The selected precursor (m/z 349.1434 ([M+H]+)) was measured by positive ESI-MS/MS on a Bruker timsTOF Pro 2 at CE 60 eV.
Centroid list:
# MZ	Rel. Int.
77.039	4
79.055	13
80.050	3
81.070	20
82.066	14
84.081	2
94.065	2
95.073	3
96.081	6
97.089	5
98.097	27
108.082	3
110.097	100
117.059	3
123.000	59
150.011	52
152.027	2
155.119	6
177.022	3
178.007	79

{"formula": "C17H21ClN4O2", "smiles": "CC1C(NC(=O)c2cc3cc(Cl)ccc3[nH]2)CCCN1CC(N)=O"}
